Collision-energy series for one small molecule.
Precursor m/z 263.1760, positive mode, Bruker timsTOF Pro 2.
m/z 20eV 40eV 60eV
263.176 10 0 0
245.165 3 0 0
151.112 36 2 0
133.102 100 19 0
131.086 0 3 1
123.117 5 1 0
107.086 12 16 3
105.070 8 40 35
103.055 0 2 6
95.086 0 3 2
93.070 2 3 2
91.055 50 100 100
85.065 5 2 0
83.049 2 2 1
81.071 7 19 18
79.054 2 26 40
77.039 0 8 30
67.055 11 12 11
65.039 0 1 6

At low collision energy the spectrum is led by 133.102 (C10H13+); at high energy, 91.055 (C7H7+) takes over.
adduct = [M+H]+
formula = C15H22N2O2
smiles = Cc1conc1CNC(=O)C1CC1C1CCCCC1
